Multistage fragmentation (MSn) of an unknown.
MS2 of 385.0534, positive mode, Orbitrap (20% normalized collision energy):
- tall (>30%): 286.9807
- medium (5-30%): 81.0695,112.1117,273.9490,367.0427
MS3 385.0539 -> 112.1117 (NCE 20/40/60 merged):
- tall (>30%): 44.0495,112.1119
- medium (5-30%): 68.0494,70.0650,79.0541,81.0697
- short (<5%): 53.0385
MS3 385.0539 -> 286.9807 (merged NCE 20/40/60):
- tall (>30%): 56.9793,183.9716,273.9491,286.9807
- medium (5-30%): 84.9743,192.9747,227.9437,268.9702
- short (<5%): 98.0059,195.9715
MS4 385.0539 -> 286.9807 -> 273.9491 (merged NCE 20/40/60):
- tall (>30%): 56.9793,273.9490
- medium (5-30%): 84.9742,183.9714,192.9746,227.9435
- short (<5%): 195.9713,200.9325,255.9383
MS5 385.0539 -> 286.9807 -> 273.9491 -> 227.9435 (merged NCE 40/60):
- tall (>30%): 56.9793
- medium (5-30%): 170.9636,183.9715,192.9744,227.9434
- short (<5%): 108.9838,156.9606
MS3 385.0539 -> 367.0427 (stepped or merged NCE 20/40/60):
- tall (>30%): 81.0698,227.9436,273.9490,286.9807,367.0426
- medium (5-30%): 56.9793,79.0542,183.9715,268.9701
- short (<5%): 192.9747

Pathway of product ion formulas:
C17H19Cl2N2O2S+ -(C10H5Cl2NO2S)-> C7H14N+
C17H19Cl2N2O2S+ -(C6H10O)-> C11H9Cl2N2OS+
C17H19Cl2N2O2S+ -(H2O)-> C17H17Cl2N2OS+
- Ionized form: [M+H]+
- Top-ranked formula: C17H18Cl2N2O2S
- Can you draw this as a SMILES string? c1c(Cl)ccc(-c2nc(C(=O)N(C)CC3(O)CCCC3)cs2)c1Cl
